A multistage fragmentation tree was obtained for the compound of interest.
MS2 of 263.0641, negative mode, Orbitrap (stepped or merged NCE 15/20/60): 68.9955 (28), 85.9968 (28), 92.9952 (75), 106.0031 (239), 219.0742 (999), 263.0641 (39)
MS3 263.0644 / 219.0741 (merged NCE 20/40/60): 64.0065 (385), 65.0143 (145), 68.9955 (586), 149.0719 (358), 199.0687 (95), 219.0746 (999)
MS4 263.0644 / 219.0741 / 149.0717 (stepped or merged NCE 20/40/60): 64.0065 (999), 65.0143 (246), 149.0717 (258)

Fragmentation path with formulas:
C10H10F3N2O3-, minus CO2 gives C9H10F3N2O-, minus CHF3 gives C8H9N2O-
Question: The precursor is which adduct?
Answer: [M-H]-
Question: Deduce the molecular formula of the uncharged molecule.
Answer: C10H11F3N2O3
Question: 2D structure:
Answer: O=C(O)c1cnn(C2CCCOC2)c1C(F)(F)F
